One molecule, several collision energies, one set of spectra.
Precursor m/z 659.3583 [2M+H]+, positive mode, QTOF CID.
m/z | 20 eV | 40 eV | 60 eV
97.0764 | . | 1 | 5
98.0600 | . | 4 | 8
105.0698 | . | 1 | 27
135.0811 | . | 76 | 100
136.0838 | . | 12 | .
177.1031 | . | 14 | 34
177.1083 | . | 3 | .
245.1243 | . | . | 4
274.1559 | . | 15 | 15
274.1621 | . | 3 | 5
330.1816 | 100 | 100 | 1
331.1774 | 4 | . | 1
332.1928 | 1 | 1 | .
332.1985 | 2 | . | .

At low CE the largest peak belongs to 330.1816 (C18H24N3O3+); by high CE, 135.0811 (C9H11O+) is largest.
Assigned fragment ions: 330.1816 C18H24N3O3+, 274.1559 C15H20N3O2+, 177.1031 C10H13N2O+, 135.0811 C9H11O+, 105.0698 C8H9+
What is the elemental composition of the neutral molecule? C18H23N3O3
Best-matching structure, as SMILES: C1(c2nc(Cc3cc(C)ccc3OC)no2)CCN(C(=O)CC)C1
